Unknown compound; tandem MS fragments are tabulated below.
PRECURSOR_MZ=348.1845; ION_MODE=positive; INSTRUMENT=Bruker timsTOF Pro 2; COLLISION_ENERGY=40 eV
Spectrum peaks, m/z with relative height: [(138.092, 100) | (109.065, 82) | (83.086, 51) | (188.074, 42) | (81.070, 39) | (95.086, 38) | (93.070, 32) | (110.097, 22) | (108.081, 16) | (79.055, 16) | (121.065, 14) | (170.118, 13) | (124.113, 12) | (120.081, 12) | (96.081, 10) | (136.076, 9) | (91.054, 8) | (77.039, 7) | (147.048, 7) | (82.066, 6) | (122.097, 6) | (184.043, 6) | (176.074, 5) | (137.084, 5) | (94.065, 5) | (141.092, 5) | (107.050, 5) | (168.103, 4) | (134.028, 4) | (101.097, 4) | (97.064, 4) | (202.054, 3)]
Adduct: [M+H]+
Neutral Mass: 347.1766
Precursor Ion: C16H30NO5S+
Fragments: 188.074 C8H14NO2S+, 138.092 C8H12NO+, 109.065 C7H9O+, 83.086 C6H11+, 81.070 C6H9+
Formula: C16H29NO5S
Rdbe: 3
Groups: ester, methoxy, sulfonamide, piperidine
Smiles: O=C(OC)C1CC12CCN(S(=O)(=O)CC(CC(C)C)OC)CC2
